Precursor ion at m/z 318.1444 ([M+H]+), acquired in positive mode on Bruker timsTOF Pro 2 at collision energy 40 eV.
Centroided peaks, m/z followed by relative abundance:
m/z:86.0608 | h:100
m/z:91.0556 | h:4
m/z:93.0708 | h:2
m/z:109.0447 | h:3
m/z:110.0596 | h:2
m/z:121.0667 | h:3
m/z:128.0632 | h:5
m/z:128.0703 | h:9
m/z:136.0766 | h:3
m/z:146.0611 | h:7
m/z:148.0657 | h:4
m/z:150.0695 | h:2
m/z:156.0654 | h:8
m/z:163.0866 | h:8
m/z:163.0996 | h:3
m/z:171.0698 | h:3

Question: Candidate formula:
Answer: C16H19N3O4
Question: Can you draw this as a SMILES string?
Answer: CC(=O)N1CC(O)CC1c1nc(COc2ccccc2C)no1
